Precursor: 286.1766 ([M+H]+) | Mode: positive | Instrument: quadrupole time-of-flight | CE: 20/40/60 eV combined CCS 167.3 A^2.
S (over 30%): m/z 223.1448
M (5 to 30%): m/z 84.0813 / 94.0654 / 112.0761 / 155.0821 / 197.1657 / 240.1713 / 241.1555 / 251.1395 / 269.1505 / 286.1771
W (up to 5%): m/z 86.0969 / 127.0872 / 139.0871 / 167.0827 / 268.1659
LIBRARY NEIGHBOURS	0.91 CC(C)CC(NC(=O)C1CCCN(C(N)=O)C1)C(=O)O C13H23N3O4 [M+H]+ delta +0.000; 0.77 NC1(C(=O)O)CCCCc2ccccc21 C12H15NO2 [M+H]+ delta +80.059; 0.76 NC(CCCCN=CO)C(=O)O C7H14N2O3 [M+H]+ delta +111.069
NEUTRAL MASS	285.1689
CANDIDATE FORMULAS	C13H23N3O4 (+1.6 ppm), C11H25F2N3OS (+2.4 ppm), C13H26ClF2NO (+7.8 ppm), C13H23F4NO (-7.9 ppm); 12 CHNOPSFCl formulas within 10 ppm
FORMULA	C13H23N3O4
FRAGMENTS	269.1505 C13H21N2O4+; 241.1555 C12H21N2O3+; 223.1448 C12H19N2O2+
DIAGNOSTIC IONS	86.0969 = leucine/isoleucine immonium, 84.0813 = tetrahydropyridinium (piperidine type)
SMILES	CCC(C)C(NC(=O)C1CCCN(C(N)=O)C1)C(=O)O
